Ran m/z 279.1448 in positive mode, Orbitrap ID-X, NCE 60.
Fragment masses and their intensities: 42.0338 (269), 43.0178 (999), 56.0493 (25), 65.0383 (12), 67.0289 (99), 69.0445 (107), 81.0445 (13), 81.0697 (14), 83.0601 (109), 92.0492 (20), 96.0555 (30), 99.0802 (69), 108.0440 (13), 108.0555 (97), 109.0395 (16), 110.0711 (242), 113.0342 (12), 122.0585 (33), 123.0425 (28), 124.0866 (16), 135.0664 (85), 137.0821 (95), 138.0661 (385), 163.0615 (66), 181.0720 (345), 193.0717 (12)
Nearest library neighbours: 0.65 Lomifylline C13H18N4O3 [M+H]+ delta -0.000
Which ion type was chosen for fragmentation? [M+H]+
Best-fit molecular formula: C13H18N4O3
Assign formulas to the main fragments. 181.0720 C7H9N4O2+, 137.0821 C6H9N4+, 135.0664 C6H7N4+, 99.0802 C6H11O+, 43.0178 C2H3O+
Any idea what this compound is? pentoxifylline
Structure, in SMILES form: CC(=O)CCCCn1c(=O)c2c(ncn2C)n(C)c1=O
